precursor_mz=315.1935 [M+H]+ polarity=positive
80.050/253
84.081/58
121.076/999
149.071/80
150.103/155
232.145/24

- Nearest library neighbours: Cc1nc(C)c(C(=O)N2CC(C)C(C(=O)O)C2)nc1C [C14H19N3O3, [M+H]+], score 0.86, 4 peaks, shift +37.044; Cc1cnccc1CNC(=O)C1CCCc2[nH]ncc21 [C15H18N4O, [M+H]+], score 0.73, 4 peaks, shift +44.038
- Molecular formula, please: C16H22N6O
- Annotated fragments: 150.103 C8H12N3+; 121.076 C7H9N2+; 80.050 C5H6N+
- Diagnostic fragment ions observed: 84.081 = tetrahydropyridinium (piperidine type)
- Contained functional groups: amide, piperidine
- Annotated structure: Cc1nc(C2CCCCN2C(=O)c2nc(C)c(C)nc2C)n[nH]1
- Name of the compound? 2,3,5-trimethyl-6-[2-(5-methyl-1H-1,2,4-triazol-3-yl)piperidine-1-carbonyl]pyrazine
- MS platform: Bruker timsTOF Pro 2
- Collision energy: 40 eV
- CCS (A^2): 174.1
